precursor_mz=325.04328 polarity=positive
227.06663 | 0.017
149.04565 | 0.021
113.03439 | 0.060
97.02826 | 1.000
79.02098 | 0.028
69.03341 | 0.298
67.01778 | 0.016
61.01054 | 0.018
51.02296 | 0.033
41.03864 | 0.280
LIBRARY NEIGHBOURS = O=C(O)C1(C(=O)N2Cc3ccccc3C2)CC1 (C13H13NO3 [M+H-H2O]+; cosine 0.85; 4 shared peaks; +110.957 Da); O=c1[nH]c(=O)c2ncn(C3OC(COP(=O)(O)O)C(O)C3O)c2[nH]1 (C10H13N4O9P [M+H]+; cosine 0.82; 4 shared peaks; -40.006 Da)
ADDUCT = [M+H]+
NEUTRAL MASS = 324.0359
CANDIDATE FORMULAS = C9H13N2O9P (+0.4 ppm), C8H15ClF2N2O5S (+0.5 ppm), C15H11F2O4P (-0.9 ppm), C10H9N6O5P (-3.7 ppm), C17H6F6 (-4.2 ppm); 57 CHNOPSFCl formulas within 5 ppm
FORMULA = C9H13N2O9P
PRECURSOR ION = C9H14N2O9P+
FRAGMENTS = 97.02826 C5H5O2+; 69.03341 C4H5O+; 41.03864 C3H5+
RDBE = 5
CLASS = Pyrimidine nucleotides / Pyrimidine ribonucleotides
NP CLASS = Carbohydrates > Nucleosides
SMILES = O=c1ccn(C2OC(COP(=O)(O)O)C(O)C2O)c(=O)[nH]1
NAME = Uridine 5'-monophosphate
INSTRUMENT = Orbitrap ID-X, MSn scans merged into one pseudo-MS2
COLLISION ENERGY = stepped or merged NCE 15/20/40/60
